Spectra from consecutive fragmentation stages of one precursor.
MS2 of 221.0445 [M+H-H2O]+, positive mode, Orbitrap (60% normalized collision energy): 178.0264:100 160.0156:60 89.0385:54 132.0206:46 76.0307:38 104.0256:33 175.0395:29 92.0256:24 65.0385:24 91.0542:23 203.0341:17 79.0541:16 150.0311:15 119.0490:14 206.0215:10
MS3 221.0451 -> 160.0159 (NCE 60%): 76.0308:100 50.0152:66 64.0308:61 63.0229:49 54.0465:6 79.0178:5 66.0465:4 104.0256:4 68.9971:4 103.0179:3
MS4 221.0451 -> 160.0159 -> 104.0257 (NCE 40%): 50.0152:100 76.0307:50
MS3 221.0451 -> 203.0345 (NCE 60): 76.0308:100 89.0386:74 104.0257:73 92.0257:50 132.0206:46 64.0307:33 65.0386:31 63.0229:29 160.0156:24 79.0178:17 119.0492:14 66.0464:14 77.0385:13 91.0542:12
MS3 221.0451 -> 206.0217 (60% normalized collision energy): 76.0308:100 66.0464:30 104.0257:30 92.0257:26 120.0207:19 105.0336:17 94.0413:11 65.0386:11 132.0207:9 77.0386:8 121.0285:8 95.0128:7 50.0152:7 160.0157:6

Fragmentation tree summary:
C11H9O5+ -(C2H5O2)-> C9H4O3+ -(C2O2)-> C7H4O+
C11H9O5+ -(H2O)-> C11H7O4+
C11H9O5+ -(CH3)-> C10H6O5+
{"formula": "C11H10O6", "smiles": "C1COC(=O)c2c1cc(OC)c(C(=O)O)c2O"}
